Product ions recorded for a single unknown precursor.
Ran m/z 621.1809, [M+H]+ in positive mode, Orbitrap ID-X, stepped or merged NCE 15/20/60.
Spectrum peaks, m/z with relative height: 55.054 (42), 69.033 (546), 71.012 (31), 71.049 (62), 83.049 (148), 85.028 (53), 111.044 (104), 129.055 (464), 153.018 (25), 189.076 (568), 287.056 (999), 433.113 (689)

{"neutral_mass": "620.1741", "precursor_ion": "C29H33O15+", "fragments": "433.113 C21H21O10+; 287.056 C15H11O6+; 189.076 C8H13O5+; 129.055 C6H9O3+; 111.044 C6H7O2+; 83.049 C5H7O+; 71.049 C4H7O+; 69.033 C4H5O+", "diagnostic_ions": "153.018 = flavonoid A-ring RDA ion (1,3A+)", "formula": "C29H32O15", "rdbe": "14", "class": "Flavonoid glycosides", "np_class": "Shikimates and Phenylpropanoids > Flavonoids > Flavonols", "groups": "ester, phenol, alcohol, glycoside, benzene ring", "smiles": "CC(=O)OC1C(C)OC(Oc2c(-c3ccc(O)cc3)oc3cc(OC4OC(C)C(O)C(O)C4O)cc(O)c3c2=O)C(O)C1O", "reported_from": "Epimedium sutchuenense, Dryopteris crassirhizoma"}
